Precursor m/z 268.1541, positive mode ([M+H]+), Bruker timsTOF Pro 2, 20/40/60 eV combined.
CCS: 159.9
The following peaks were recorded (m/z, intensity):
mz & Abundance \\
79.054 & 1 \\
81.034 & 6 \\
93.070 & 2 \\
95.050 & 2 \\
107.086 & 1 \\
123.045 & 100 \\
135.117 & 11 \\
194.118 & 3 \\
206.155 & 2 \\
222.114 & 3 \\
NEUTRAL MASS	267.1471
PRECURSOR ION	C14H22NO4+
FORMULA	C14H21NO4
RDBE	5
SMILES	CCOC(=O)C(C)(C)N(C)C(=O)c1cc(C)oc1C
